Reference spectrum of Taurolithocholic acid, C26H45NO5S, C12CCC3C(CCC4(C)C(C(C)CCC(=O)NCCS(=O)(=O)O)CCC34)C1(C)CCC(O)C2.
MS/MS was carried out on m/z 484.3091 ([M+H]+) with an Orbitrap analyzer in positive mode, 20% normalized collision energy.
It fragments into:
[126.021, 0.229]
[276.125, 0.032]
[323.273, 0.092]
[341.283, 0.230]
[466.298, 1.000]
